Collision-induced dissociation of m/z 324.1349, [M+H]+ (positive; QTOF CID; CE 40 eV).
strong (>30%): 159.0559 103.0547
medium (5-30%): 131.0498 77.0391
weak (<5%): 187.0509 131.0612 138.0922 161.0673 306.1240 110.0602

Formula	C18H17N3O3
Fragments	187.0509 C10H7N2O2+; 159.0559 C9H7N2O+; 131.0612 C8H7N2+; 103.0547 C8H7+; 77.0391 C6H5+
Diagnostic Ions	77.0391 = phenyl
Groups	amide; benzene ring
Smiles	CCOc1ccc(NC(=O)Cc2n[nH]c(=O)c3ccccc23)cc1
